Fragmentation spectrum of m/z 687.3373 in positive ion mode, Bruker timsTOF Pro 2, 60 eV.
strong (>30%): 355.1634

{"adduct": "[2M+Na]+", "formula": "C18H24N2O4"}
